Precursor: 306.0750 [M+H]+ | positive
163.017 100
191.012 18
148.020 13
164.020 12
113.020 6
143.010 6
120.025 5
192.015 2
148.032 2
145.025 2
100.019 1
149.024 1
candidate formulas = C13H11F4NO3 (+0.7 ppm), C11H8FN7O3 (+1.5 ppm), C13H14F3NO2S (-6.6 ppm), C11H11ClF3N5 (+7.3 ppm); 58 CHNOPSFCl formulas within 10 ppm
formula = C13H11F4NO3
fragments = 191.012 C8H3F4O+; 163.017 C7H3F4+; 143.010 C7H2F3+
smiles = C(F)(F)(F)c1cc(F)ccc1C(=O)N1CCC(C(=O)O)C1
instrument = Bruker timsTOF Pro 2
collision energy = 60 eV
ccs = 156.1
